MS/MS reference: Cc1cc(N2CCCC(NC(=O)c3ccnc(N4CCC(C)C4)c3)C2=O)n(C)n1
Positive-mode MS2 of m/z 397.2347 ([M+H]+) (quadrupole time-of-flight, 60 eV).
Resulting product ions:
big peaks [30-100%]: 134.097 150.067 161.108 162.116 164.119 206.130
mid-size peaks [5-30%]: 119.061 122.072 133.041 146.084 204.114 230.130
Collision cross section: 212.3
